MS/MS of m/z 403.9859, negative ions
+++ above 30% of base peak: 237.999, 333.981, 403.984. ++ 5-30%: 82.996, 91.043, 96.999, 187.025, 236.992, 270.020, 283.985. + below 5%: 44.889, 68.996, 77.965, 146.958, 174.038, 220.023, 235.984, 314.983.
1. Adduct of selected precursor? [M-H]-
2. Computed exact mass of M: 404.9928
3. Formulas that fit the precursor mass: C20H8Cl2F3NO (-0.8 ppm), C13H9F6NO3S2 (+0.9 ppm), C11H9FN5O7PS (-3.1 ppm), C13H13ClN3O6PS (-4.8 ppm); 102 CHNOPSFCl formulas within 5 ppm
4. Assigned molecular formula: C13H9F6NO3S2
5. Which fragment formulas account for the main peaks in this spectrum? 91.043 C6H5N-; 82.996 C4H3S-
6. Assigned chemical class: Benzenoids > Benzene and substituted derivatives > Sulfanilides
7. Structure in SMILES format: O=S(=O)(Nc1ccc(C(O)(C(F)(F)F)C(F)(F)F)cc1)c1cccs1
8. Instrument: Orbitrap ID-X, MSn scans merged into one pseudo-MS2
9. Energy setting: merged NCE 20/40/45/60
